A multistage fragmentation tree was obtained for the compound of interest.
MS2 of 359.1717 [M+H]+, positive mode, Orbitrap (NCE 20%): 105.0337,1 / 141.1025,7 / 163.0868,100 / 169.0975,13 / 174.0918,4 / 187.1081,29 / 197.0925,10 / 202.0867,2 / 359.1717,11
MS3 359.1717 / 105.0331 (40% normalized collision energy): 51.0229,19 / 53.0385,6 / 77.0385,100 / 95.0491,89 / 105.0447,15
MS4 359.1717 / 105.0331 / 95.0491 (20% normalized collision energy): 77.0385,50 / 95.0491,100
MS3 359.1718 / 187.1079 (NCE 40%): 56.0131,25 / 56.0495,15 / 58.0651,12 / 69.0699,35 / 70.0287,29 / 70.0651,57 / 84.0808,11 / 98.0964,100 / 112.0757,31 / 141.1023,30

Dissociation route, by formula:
C18H23N4O4+, minus C11H18N4O3 gives C7H5O+
Question: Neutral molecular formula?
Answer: C18H22N4O4
Question: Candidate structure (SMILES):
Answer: CCC1(CC)NC(=O)N(CC(=O)Nc2ccc3c(c2)C(=O)NCC3)C1=O
